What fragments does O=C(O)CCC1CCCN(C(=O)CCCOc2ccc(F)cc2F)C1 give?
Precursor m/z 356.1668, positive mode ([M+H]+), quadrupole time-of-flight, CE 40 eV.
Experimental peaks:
**30-100%** 96.082 [C6H10N+] 140.108 [C8H14NO+] 226.145
**5-30%** 95.086 [C7H11+] 123.082 138.093 158.119 [C8H16NO2+]
**0-5%** 81.071 [C6H9+] 86.061 [C4H8NO+] 143.032 [C7H5F2O+] 157.048 [C8H7F2O+] 166.087
Ion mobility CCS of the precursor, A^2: 182.2
